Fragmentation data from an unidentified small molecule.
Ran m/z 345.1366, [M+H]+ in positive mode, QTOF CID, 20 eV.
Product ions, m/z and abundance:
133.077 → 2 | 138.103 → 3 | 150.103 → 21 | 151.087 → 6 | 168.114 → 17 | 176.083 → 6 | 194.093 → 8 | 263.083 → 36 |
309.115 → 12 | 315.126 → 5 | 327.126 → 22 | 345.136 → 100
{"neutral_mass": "344.1285", "fragments": "327.126 C17H16FN4O2+, 263.083 C13H12FN2O3+, 150.103 C8H12N3+", "formula": "C17H17FN4O3", "rdbe": "11", "groups": "amide; benzene ring; pyrazole; aryl fluoride", "name": "2-(5-fluoro-1,2-benzoxazol-3-yl)-N-[(2S,3S)-2-(1-methyl-1H-pyrazol-5-yl)oxolan-3-yl]acetamide", "smiles": "Cn1nccc1C1OCCC1NC(=O)Cc1noc2ccc(F)cc12"}
